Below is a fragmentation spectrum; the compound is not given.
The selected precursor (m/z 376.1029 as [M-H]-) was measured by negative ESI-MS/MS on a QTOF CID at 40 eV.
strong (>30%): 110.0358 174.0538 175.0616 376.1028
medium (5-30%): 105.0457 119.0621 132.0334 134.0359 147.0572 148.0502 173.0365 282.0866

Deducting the [M-H]- adduct from the precursor gives 376.1029 + 1.0073 = 377.1102 Da.
Formula: C17H14F3N5O2, +0.6 ppm, RDBE 12 (one of 115 candidates at 10 ppm).
Which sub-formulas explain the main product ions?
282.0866 C13H11F3N3O-, loss of C4H2N2O
175.0616 C8H7N4O-, loss of C9H6F3NO
174.0538 C8H7F3N-, loss of C9H6N4O2
Matched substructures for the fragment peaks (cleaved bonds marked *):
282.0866 *n1ncc(C(=O)Nc2ccc(C)c(C(F)(F)F)c2)c1C
175.0616 *c1cnn(-c2ccc(=O)[nH]n2)c1C
174.0538 *Nc1ccc(C)c(C(F)(F)F)c1
Confirmed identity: 5-methyl-N-[4-methyl-3-(trifluoromethyl)phenyl]-1-(6-oxo-1,6-dihydropyridazin-3-yl)-1H-pyrazole-4-carboxamide, C17H14F3N5O2, Cc1ccc(NC(=O)c2cnn(-c3ccc(=O)[nH]n3)c2C)cc1C(F)(F)F
